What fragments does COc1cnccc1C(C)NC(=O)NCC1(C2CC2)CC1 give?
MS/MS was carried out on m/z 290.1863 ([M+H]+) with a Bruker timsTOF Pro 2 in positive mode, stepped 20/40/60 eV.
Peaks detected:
# large (above 30% of base peak)
179.0824 [C9H11N2O2+], 290.1872 [C16H24N3O2+]
# medium (5-30%)
95.0373 [C5H5NO+], 108.0452 [C6H6NO+], 110.0608 [C6H8NO+], 121.0411, 123.0563 [C6H7N2O+], 136.0764 [C8H10NO+], 164.0586 [C8H8N2O2+], 258.1609 [C15H20N3O+]
# small (below 5%)
120.0449 [C7H6NO+], 121.0766 [C7H9N2+], 147.0563 [C8H7N2O+], 151.0870 [C8H11N2O+], 153.1027 [C8H13N2O+]
